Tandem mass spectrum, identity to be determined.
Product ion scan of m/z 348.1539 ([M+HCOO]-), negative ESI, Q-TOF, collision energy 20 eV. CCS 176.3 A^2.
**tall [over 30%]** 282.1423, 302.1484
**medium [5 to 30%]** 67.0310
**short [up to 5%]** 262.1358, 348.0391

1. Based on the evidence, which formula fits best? C14H20F3N3O
2. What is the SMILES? O=C(CCn1cccn1)NC1CCCCC1CC(F)(F)F
3. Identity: 3-(1H-pyrazol-1-yl)-N-[(1S,2S)-2-(2,2,2-trifluoroethyl)cyclohexyl]propanamide
